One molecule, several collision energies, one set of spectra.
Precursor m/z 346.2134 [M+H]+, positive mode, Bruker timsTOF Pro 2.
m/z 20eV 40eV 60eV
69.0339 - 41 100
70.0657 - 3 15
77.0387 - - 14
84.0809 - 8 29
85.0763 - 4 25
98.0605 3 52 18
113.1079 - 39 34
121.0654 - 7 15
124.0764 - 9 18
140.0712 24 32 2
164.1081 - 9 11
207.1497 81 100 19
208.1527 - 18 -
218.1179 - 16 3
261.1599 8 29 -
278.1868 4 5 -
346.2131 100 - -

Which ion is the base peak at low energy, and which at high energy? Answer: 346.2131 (C19H28N3O3+) and 69.0339 (C4H5O+), respectively.
Which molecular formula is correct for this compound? C19H27N3O3. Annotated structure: O=C(NCCC(=O)N1CCN(CCOc2ccccc2)CC1)C1CC1.
